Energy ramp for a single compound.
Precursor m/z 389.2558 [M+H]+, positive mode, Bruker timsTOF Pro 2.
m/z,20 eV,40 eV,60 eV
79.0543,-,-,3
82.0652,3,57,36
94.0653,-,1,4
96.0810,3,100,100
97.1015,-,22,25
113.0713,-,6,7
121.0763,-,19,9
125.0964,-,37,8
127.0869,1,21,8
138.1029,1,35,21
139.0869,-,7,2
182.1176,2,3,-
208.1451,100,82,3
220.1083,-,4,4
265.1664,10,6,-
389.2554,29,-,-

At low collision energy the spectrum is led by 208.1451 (C11H18N3O+); at high energy, 96.0810 (C6H10N+) takes over.
fragments	265.1664 C13H21N4O2+, 208.1451 C11H18N3O+, 138.1029 C7H12N3+, 127.0869 C6H11N2O+, 125.0964 C8H13O+, 121.0763 C7H9N2+, 97.1015 C7H13+, 96.0810 C6H10N+
formula	C21H32N4O3
smiles	CC(C)c1nnc(C23CCC2CCN3C(=O)CNC(=O)CC2CCCCC2)o1
